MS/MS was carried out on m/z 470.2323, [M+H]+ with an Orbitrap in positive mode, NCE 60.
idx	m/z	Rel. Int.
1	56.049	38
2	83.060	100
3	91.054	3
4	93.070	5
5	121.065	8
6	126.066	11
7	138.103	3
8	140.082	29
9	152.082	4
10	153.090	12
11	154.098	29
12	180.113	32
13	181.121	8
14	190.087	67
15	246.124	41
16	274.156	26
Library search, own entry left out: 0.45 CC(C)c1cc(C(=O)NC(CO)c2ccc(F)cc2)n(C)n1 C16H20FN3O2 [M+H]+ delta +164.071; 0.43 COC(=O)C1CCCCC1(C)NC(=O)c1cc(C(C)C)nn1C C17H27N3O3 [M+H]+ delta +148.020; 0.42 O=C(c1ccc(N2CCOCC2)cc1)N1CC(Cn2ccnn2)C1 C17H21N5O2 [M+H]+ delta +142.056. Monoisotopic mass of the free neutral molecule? 469.2245. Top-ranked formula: C25H32ClN5O2. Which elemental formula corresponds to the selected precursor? C25H33ClN5O2+. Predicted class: Piperazines. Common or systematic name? nefazodone. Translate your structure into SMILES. CCc1nn(CCCN2CCN(c3cccc(Cl)c3)CC2)c(=O)n1CCOc1ccccc1.
